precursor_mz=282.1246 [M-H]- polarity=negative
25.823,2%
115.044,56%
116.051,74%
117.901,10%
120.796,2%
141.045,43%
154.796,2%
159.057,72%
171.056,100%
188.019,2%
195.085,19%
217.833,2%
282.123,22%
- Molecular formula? C16H17N3O2
- Composition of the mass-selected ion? C16H16N3O2-
- Can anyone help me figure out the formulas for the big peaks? 171.056 C10H7N2O-, 159.057 C9H7N2O-, 141.045 C9H5N2-, 116.051 C8H6N-, 115.044 C8H5N-
- Structural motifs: amide; benzene ring; indole
- Tentative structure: Cc1noc(C)c1CCNC(=O)c1cccc2[nH]ccc12
- MS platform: Bruker timsTOF Pro 2
- Energy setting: 40 eV
- Collision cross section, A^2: 170.2
